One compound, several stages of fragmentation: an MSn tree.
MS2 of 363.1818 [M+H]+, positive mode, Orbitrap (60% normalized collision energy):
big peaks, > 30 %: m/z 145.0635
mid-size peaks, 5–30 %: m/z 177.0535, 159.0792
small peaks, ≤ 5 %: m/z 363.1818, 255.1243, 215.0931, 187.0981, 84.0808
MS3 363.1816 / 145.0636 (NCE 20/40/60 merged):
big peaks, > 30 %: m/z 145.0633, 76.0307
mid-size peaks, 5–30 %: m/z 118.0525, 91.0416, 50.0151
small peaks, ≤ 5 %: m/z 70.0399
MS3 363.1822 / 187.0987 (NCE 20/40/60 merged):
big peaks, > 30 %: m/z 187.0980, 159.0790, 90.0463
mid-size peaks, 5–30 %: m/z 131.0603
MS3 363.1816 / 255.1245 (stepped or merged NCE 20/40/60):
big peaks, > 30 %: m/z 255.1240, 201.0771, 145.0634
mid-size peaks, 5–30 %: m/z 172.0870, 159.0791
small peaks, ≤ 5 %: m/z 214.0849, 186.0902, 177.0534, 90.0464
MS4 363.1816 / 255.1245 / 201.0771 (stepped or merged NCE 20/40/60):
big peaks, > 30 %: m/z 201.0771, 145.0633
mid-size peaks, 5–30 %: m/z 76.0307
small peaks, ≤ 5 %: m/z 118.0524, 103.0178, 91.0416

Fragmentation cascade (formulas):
C21H23N4O2+, minus C13H16NO2 gives C8H7N3+
C21H23N4O2+, minus C11H12O2 gives C10H11N4+
C21H23N4O2+, minus C7H8O gives C14H15N4O+, minus C4H6 gives C10H9N4O+
Question: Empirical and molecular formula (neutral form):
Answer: C21H22N4O2
Question: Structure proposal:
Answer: O=C(c1ccc(-n2cnnc2)cc1)N1CCC(C(O)c2ccccc2)CC1
